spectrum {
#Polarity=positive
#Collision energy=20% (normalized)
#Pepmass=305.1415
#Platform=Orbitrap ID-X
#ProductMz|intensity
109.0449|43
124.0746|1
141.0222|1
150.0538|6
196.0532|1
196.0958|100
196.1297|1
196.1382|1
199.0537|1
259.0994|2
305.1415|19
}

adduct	[M+H]+
formula	C15H17FN4O2
class	Benzene and substituted derivatives / Benzylamines
name	Flupirtine
smiles	CCOC(=O)Nc1ccc(NCc2ccc(F)cc2)nc1N
